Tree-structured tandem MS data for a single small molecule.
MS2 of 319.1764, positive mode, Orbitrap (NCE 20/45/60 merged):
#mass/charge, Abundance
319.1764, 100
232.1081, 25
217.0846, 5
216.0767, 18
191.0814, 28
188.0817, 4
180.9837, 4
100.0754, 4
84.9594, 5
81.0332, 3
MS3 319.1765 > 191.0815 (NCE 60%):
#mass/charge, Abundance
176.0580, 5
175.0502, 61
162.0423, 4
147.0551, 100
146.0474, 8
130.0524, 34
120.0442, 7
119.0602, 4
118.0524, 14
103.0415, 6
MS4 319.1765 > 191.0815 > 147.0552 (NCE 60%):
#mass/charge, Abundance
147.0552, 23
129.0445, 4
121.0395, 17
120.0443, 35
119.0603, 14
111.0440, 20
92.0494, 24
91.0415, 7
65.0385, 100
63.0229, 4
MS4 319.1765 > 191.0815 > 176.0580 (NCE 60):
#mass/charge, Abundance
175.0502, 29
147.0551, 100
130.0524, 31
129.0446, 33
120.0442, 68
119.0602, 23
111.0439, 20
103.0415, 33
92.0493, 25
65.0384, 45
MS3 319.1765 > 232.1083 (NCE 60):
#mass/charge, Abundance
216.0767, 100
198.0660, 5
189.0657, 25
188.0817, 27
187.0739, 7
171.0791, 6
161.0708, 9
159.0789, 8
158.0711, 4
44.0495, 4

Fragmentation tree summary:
C16H23N4O3+ -(C6H12N2O)-> C10H11N2O2+ -(C2H4O)-> C8H7N2O+
C16H23N4O3+ -(C6H12N2O)-> C10H11N2O2+ -(CH3)-> C9H8N2O2+
C16H23N4O3+ -(C4H9NO)-> C12H14N3O2+
Adduct: [M+H]+
Formula: C16H22N4O3
Smiles: COc1cc2ncnc(N3CCN(CCO)CC3)c2cc1OC
Name: 2-[4-(6,7-dimethoxyquinazolin-4-yl)piperazin-1-yl]ethan-1-ol
